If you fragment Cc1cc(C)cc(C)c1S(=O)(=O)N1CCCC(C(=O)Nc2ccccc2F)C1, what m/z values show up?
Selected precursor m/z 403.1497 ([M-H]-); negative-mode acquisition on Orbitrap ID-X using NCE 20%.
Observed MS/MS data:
403.149 100 C21H24FN2O3S-
383.143 10 C21H23N2O3S-
280.100 3 C14H18NO3S-
224.074 12
192.082 4
183.048 9 C9H11O2S-
182.040 3
172.076 30 C11H10NO-
110.041 5 C6H5FN-
63.962 3 O2S-
